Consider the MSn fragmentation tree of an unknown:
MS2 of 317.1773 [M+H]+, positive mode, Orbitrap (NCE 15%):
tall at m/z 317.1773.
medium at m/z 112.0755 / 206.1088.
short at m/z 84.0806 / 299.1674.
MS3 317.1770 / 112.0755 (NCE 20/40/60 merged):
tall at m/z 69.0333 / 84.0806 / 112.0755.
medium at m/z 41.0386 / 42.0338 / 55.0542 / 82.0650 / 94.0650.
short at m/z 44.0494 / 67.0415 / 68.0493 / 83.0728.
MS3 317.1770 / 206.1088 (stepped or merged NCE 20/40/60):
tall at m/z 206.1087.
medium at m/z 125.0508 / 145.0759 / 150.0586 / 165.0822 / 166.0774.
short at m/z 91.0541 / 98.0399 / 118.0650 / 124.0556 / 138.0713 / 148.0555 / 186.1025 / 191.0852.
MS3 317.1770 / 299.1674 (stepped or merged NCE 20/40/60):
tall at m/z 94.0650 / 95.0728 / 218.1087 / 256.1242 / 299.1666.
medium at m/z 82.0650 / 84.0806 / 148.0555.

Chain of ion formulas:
C17H22FN4O+, minus C11H12FN3 gives C6H10NO+
C17H22FN4O+, minus C6H9NO gives C11H13FN3+
C17H22FN4O+, minus H2O gives C17H20FN4+
FORMULA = C17H21FN4O
SMILES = Cc1cc(C)n(-c2ccc(NC(=O)C3CCN(C)C3)cc2F)n1
